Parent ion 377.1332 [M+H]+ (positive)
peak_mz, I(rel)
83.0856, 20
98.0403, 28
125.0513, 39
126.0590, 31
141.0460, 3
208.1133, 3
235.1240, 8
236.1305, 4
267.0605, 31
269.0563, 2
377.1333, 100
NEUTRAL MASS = 376.1257
CANDIDATE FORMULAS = C12H21N6O6P (-0.3 ppm), C19H21FN2O3S (+0.6 ppm), C16H26Cl2N4S (+1.1 ppm), C16H20ClF3N4O (-4.9 ppm); 128 CHNOPSFCl formulas within 10 ppm
FORMULA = C19H21FN2O3S
GROUPS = amide; aniline nitrogen; sulfonamide; benzene ring; aryl fluoride
SMILES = O=C(Nc1cc(NS(=O)(=O)c2ccccc2)ccc1F)C1CCCCC1
INSTRUMENT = Bruker timsTOF Pro 2
COLLISION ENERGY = stepped 20/40/60 eV
CCS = 189.3
